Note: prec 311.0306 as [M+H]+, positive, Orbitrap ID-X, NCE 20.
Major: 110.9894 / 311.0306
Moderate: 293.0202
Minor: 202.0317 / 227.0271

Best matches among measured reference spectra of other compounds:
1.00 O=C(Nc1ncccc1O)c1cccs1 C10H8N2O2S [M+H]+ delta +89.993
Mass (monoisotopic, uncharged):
310.0235
Formula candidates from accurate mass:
C16H10N2OS2 (-0.4 ppm), C12H10ClF3O4 (+4.4 ppm), C9H7FN8S2 (+4.6 ppm); 43 CHNOPSFCl formulas within 5 ppm
Assigned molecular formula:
C16H10N2OS2
Q: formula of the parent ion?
C16H11N2OS2+
Proposed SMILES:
c1(NC(=O)c2cccs2)nc2c(ccc3ccccc32)s1
